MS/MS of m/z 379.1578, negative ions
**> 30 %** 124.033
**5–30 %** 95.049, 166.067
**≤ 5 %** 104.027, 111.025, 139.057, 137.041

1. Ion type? [M-H]-
2. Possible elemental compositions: C21H21FN4O2 (+0.6 ppm), C14H29N4O4PS (+1.0 ppm), C19H20F4N4 (+7.0 ppm), C10H27ClF2N8OS (-9.0 ppm), C18H22F6N2 (-9.6 ppm); 95 CHNOPSFCl formulas within 10 ppm
3. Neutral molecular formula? C21H21FN4O2
4. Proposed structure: C(=O)(Nc1cc(C)n(Cc2ccccc2)n1)N1CCOc2ccc(F)cc2C1
5. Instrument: Bruker timsTOF Pro 2
6. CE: 60 eV
7. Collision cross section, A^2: 197.9
